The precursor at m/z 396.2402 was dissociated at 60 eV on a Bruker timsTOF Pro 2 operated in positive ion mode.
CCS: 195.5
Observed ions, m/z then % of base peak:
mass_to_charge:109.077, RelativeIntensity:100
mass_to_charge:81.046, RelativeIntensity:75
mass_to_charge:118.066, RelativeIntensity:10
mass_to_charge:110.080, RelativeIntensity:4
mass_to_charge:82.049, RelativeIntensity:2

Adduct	[M+H]+
Neutral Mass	395.2321
Precursor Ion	C22H30N5O2+
Fragments	118.066 C8H8N+, 109.077 C6H9N2+, 81.046 C4H5N2+
Formula	C22H29N5O2
Rdbe	11
Groups	amide; tertiary amine; benzene ring; pyrazole
Name	1-[(2S)-2-{4-[(1-ethyl-1H-pyrazol-4-yl)methyl]-1,4-diazepane-1-carbonyl}-2,3-dihydro-1H-indol-1-yl]ethan-1-one
Smiles	CC(=O)N1c2ccccc2CC1C(=O)N1CCCN(Cc2cnn(CC)c2)CC1
